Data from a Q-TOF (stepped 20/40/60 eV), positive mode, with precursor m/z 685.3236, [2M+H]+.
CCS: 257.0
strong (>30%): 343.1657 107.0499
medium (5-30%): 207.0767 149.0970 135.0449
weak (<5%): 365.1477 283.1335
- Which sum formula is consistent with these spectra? C19H22N2O4
- Which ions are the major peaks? 343.1657 C19H23N2O4+; 149.0970 C10H13O+; 107.0499 C7H7O+
- Enter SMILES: CC(C)Oc1ccc(CNC(=O)NCc2ccc3c(c2)OCO3)cc1
